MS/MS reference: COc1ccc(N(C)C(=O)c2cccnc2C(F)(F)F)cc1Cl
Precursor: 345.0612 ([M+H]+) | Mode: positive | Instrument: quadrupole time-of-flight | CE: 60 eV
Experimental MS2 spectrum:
TALL: m/z 116.9909, 127.0238, 144.9860, 146.0217, 207.0555, 232.0447, 295.0083
MEDIUM: m/z 96.0252, 125.9875, 155.0153, 170.0373, 179.0611, 204.0498, 227.0618, 234.0362, 267.0130
